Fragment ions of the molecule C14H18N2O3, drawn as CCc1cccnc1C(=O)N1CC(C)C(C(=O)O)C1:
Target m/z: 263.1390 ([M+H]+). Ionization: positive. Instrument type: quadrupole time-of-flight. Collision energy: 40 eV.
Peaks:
msms = [(77.0395,6,"C6H5+"),(78.0347,12,"C5H4N+"),(79.0551,6,"C6H7+"),(106.0658,100,"C7H8N+")]
Ion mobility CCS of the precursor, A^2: 156.5
